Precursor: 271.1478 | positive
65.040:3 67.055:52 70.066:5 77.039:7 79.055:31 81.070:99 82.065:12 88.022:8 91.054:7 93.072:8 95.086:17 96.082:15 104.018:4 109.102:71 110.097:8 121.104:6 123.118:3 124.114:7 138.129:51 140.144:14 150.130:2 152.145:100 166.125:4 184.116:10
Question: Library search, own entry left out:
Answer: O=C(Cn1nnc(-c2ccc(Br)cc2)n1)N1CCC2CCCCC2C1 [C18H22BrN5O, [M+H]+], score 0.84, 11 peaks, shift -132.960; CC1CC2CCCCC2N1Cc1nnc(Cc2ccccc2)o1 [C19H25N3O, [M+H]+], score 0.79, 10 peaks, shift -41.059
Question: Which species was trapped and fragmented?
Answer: [M+H]+
Question: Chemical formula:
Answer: C13H22N2O2S
Question: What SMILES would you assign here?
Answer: NC(=O)CSCC(=O)N1CCC2CCCCC2C1
Question: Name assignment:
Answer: 2-{[2-(decahydroisoquinolin-2-yl)-2-oxoethyl]sulfanyl}acetamide
Question: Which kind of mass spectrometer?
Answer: Bruker timsTOF Pro 2
Question: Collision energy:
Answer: 60 eV
Question: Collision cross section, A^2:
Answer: 162.0
